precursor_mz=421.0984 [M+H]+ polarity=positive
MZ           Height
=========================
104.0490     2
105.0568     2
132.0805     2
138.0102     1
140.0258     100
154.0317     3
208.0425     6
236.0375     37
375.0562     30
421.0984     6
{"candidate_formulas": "C20H21ClN2O4S (+0.2 ppm), C11H22F5N2O5PS (+1.0 ppm), C16H24Cl2F2O6 (-1.6 ppm), C12H25ClN4O6S2 (+1.7 ppm); 134 CHNOPSFCl formulas within 5 ppm", "formula": "C20H21ClN2O4S", "fragments": "375.0562 C18H16ClN2O3S+; 236.0375 C11H10NO3S+; 208.0425 C10H10NO2S+; 154.0317 C7H8NOS+; 140.0258 C7H7ClN+", "groups": "ester; amide; lactam; benzene ring; thiophene; aryl chloride", "smiles": "CCOC(=O)c1c(NC(=O)C2CC(=O)N(c3ccc(Cl)cc3)C2)sc(C)c1C", "instrument": "Orbitrap ID-X", "collision_energy": "NCE 15/20/60 merged"}
